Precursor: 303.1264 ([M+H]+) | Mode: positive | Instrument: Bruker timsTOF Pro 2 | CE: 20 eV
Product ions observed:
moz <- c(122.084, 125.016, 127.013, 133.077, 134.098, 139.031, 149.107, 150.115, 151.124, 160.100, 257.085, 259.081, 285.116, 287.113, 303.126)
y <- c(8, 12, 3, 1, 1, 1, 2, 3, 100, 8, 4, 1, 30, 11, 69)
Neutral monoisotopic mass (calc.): 302.1186. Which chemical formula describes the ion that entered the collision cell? C17H20ClN2O+. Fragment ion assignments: 285.116 C17H18ClN2+; 160.100 C10H12N2+; 151.124 C9H15N2+; 125.016 C7H6Cl+; 122.084 C7H10N2+. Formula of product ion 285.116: C17H18ClN2+. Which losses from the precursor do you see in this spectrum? H2O (water) to 285.116. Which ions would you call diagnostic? 125.016 = chlorobenzyl. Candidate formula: C17H19ClN2O. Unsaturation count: 9. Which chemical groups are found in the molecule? amide, aniline nitrogen, benzene ring, aryl chloride. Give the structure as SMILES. CCNc1cc(C)ccc1NC(=O)Cc1ccc(Cl)cc1.
